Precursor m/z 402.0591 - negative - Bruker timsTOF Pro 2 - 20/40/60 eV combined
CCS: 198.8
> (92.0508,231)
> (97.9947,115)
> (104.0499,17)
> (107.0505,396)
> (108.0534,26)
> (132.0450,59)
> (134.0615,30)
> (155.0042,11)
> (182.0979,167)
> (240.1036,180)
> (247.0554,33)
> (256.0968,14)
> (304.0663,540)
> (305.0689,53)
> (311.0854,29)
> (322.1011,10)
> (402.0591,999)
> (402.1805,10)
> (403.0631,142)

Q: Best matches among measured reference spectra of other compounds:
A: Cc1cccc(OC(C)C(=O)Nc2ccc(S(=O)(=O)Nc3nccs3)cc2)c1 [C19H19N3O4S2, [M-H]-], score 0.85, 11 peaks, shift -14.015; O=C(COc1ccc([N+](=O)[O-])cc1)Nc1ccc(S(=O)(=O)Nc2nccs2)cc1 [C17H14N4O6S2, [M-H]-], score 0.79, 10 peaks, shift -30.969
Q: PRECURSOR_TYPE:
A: [M-H]-
Q: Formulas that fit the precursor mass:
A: C18H17N3O4S2 (+0.8 ppm), C10H22Cl2F3N5S2 (+4.5 ppm), C14H19ClN5O3PS (+7.2 ppm), C13H22ClNO9S (-9.9 ppm); 211 CHNOPSFCl formulas within 10 ppm
Q: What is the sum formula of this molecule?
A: C18H17N3O4S2
Q: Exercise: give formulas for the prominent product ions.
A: 304.0663 C15H14NO4S-; 240.1036 C15H14NO2-; 182.0979 C13H12N-; 107.0505 C7H7O-; 92.0508 C6H6N-
Q: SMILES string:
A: Cc1ccc(OCC(=O)Nc2ccc(S(=O)(=O)Nc3nccs3)cc2)cc1
